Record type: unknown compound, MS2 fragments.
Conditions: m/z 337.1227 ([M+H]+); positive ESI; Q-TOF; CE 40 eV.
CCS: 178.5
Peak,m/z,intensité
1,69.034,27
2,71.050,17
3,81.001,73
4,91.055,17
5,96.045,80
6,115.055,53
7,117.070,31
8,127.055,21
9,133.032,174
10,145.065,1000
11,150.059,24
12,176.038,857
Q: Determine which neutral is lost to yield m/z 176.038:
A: C10H11NO
Q: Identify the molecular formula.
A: C16H20N2O4S
Q: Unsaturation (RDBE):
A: 8
Q: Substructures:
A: urea, benzene ring, pyrrolidine, furan
Q: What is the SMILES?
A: Cc1c(CNC(=O)N2CCC(S(C)(=O)=O)C2)oc2ccccc12
Q: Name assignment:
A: 3-methanesulfonyl-N-[(3-methyl-1-benzofuran-2-yl)methyl]pyrrolidine-1-carboxamide
